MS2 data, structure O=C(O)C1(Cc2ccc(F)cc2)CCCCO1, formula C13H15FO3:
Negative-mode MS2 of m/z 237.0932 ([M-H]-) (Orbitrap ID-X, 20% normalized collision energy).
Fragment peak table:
large [over 30%]: 237.0925 [C13H14FO3-]. medium [5 to 30%]: 109.0458 [C7H6F-] 193.1028 [C12H14FO-]. small [up to 5%]: 161.0769 [C11H10F-] 163.0925 [C11H12F-].
